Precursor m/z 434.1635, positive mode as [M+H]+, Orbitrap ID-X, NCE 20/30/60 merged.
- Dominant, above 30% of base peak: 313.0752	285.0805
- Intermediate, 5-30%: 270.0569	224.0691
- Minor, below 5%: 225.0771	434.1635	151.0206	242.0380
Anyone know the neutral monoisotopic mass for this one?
433.1572
Precursor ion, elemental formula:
C23H24N5O2S+
Exercise: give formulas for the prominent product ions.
313.0752 C15H13N4O2S+, 285.0805 C14H13N4OS+, 225.0771 C12H9N4O+
What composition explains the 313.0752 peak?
C15H13N4O2S+
Which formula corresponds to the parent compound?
C23H23N5O2S
Rings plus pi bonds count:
15
Putative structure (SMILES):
COc1ccccc1-n1ncc2c(C)nnc(SCC(=O)Nc3cccc(C)c3C)c21
